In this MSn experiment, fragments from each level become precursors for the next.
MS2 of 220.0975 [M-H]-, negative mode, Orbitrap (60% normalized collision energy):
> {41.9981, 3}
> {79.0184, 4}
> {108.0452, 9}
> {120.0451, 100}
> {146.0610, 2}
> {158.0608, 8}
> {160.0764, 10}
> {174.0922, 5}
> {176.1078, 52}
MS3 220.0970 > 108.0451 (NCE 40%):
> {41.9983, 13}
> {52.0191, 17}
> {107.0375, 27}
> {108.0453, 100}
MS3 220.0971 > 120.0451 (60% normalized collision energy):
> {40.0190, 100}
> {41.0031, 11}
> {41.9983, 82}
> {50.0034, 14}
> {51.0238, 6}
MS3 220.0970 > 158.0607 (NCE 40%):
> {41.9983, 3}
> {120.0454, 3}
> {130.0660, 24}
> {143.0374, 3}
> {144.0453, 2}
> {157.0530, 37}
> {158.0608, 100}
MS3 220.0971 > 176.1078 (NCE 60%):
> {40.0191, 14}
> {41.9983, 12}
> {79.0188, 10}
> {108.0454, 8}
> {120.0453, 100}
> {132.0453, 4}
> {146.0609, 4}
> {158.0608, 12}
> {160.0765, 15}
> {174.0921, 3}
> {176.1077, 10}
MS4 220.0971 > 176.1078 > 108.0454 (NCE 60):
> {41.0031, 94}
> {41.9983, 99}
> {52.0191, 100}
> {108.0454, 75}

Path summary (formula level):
C12H14NO3- -(C6H8O2)-> C6H6NO-
C12H14NO3- -(C5H8O2)-> C7H6NO-
C12H14NO3- -(C2H6O2)-> C10H8NO-
C12H14NO3- -(CO2)-> C11H14NO- -(C5H8)-> C6H6NO-
Formula: C12H15NO3. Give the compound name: 6,6-dimethyl-2-oxo-1,2,5,6,7,8-hexahydroquinoline-3-carboxylic acid. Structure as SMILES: CC1(C)CCc2[nH]c(=O)c(C(=O)O)cc2C1.
